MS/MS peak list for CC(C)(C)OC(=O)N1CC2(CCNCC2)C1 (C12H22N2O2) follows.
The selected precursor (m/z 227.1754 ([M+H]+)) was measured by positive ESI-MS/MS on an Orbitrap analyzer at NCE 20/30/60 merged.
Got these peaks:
m/z 42.034 / 5%, 56.049 / 5%, 96.080 / 5%, 98.096 / 37%, 110.096 / 4%, 127.123 / 56%, 171.113 / 100%, 227.175 / 38%
